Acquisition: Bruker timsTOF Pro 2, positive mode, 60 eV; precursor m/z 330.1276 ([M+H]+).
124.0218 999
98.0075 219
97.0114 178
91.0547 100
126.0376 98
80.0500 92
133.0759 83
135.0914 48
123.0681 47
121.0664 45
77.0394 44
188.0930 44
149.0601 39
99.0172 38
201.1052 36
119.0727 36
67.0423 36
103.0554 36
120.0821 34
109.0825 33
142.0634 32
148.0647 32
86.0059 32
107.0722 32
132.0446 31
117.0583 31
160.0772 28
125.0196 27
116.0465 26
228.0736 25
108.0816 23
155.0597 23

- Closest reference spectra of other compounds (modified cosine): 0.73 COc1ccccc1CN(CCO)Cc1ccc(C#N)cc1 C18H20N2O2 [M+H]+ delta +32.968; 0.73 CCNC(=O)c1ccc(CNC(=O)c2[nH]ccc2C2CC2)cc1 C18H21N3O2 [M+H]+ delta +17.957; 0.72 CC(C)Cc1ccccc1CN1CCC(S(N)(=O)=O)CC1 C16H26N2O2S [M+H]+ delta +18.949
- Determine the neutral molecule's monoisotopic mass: 329.1198
- State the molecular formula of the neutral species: C17H19N3O2S
- Proposed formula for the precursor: C17H20N3O2S+
- Interpreted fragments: 135.0914 C8H11N2+; 133.0759 C8H9N2+; 126.0376 C6H8NS+; 124.0218 C6H6NS+; 98.0075 C4H4NS+
- Resolved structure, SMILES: CC(=O)Nc1c(C)ccc(NC(=O)c2cnc(C3CC3)s2)c1C
